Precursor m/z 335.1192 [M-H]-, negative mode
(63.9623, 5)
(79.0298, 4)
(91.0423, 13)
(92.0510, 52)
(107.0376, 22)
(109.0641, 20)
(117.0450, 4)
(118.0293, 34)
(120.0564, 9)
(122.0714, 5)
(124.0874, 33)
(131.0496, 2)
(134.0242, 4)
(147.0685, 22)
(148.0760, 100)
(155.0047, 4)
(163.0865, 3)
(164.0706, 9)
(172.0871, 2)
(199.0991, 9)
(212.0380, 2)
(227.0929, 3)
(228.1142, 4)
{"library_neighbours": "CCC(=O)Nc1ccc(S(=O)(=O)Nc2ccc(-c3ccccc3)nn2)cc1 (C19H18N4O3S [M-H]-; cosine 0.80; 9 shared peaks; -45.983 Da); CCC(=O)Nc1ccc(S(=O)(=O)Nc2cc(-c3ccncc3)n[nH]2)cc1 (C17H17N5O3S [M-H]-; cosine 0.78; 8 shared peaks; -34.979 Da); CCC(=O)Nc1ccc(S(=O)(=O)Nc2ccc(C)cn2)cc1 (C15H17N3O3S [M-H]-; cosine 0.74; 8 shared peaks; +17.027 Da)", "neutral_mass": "336.1256", "candidate_formulas": "C15H20N4O3S (+2.6 ppm), C12H18F2N4O5 (+5.8 ppm), C15H17FN4O4 (+9.2 ppm); 65 CHNOPSFCl formulas within 10 ppm", "formula": "C15H20N4O3S", "fragments": "148.0760 C9H10NO-; 124.0874 C6H10N3-; 122.0714 C6H8N3-; 118.0293 C7H4NO-; 92.0510 C6H6N-; 63.9623 O2S-", "smiles": "CCC(=O)Nc1ccc(S(=O)(=O)Nc2c(C)c(C)nn2C)cc1", "name": "N-{4-[(1,3,4-trimethyl-1H-pyrazol-5-yl)sulfamoyl]phenyl}propanamide", "instrument": "Bruker timsTOF Pro 2", "collision_energy": "60 eV", "ccs": "180.6"}
